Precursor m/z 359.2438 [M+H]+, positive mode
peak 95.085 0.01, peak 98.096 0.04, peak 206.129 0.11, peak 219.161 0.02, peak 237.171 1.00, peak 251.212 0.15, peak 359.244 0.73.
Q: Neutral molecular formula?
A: C20H30N4O2
Q: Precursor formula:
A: C20H31N4O2+
Q: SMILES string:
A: CN(C(=O)C1CC2(CCC2)C1)C1CCCN(C(=O)Cc2ccn[nH]2)CC1
Q: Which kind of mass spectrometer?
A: Orbitrap ID-X
Q: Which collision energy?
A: 20% (normalized)
